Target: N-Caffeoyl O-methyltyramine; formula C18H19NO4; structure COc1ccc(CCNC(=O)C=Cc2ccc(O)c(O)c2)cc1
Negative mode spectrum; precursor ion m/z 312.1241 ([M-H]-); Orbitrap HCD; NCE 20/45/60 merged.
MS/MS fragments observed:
134.037; 29 | 135.044; 433 | 147.044; 41 | 148.052; 342 | 178.050; 217 | 190.050; 105 | 312.124; 1000
